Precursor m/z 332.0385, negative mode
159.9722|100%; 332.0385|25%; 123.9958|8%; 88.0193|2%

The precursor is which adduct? [M-H]-. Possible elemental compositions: C17H13F2NS2 (+0.1 ppm), C11H12F5NO3S (-0.1 ppm), C14H11F4NO2S (+3.3 ppm), C13H17Cl2N3OS (-3.5 ppm); 43 CHNOPSFCl formulas within 5 ppm. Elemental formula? C13H17Cl2N3OS. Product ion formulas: 159.9722 C6H4Cl2N-; 123.9958 C6H3ClN-. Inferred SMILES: N1(CCNC(=S)Nc2ccc(Cl)c(Cl)c2)CCOCC1. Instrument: Orbitrap ID-X, MSn scans merged into one pseudo-MS2. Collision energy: NCE 20/30/40/60 merged.
